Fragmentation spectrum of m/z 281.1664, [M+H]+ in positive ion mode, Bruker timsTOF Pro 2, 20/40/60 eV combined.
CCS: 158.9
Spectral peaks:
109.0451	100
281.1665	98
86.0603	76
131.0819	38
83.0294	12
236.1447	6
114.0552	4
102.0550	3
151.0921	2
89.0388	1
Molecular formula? C15H21FN2O2
Annotation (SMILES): CC(CCc1cccc(F)c1)N1CCOC(C(N)=O)C1
